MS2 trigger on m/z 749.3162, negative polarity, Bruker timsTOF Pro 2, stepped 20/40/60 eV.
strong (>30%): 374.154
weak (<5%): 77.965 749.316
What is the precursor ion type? [2M-H]-. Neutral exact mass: 375.1617. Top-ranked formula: C19H25N3O3S. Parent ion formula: C38H49N6O6S2-. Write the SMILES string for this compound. NS(=O)(=O)N1CCc2ccc(NC(=O)C3C4CC5CC(C4)CC3C5)cc21. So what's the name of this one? N-(1-sulfamoyl-2,3-dihydro-1H-indol-6-yl)adamantane-2-carboxamide.
